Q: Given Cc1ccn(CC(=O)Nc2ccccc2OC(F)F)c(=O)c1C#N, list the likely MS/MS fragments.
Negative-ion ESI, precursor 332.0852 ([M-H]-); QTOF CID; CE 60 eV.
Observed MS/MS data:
- BIG PEAKS (> 30 %): 133.041 / 118.030
- MID-SIZE PEAKS (5–30 %): 134.025 / 132.034 / 108.045 / 105.046 / 92.049 / 90.034
Ion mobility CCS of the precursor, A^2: 173.5
